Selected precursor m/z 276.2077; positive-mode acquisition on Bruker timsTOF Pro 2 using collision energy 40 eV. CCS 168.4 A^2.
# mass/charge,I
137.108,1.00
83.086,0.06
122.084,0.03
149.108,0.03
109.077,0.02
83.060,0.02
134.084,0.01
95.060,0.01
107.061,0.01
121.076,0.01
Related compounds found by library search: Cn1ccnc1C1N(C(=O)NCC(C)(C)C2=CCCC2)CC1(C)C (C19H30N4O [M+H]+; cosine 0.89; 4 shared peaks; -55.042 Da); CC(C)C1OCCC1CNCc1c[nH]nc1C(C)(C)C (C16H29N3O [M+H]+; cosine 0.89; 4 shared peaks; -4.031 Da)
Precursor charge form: [M+H]+
How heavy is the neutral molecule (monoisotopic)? 275.1998
What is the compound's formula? C16H25N3O
Parent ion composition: C16H26N3O+
For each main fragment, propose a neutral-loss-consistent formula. 137.108 C8H13N2+, 122.084 C7H10N2+, 83.086 C6H11+
Resolved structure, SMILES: Cn1ccnc1C1N(C(=O)CC2CCCC2)CC1(C)C
